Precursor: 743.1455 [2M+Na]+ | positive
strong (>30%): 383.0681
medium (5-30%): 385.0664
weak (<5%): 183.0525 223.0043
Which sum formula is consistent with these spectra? C17H16N2O5S. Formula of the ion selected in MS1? C34H32N4NaO10S2+. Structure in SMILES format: COC(=O)c1cccc(S(=O)(=O)N2CC(=O)N(C)c3ccccc32)c1. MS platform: Bruker timsTOF Pro 2. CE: 40 eV. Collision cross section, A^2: 251.5.
